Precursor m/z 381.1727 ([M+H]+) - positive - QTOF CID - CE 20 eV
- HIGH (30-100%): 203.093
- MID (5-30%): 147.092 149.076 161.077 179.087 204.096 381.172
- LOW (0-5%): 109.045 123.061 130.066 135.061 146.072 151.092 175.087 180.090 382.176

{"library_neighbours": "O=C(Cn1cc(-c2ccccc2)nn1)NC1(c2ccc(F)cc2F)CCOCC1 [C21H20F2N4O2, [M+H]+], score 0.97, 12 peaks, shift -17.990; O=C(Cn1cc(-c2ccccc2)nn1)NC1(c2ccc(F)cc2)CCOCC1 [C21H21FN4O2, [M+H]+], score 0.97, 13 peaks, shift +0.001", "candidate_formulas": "C12H23F2N8O2P (+1.2 ppm), C21H21FN4O2 (+1.5 ppm), C15H23F3N4O4 (-4.5 ppm), C12H28F3N4O2PS (+8.3 ppm), C14H28ClF3N2O4 (-9.3 ppm); 97 CHNOPSFCl formulas within 10 ppm", "formula": "C21H21FN4O2", "precursor_ion": "C21H22FN4O2+", "fragments": "203.093 C10H11N4O+; 179.087 C11H12FO+; 161.077 C11H10F+", "groups": "amide, benzene ring, aryl fluoride", "smiles": "c1c(-c2ccccc2)nnn1CC(=O)NC1(c2cccc(F)c2)CCOCC1"}
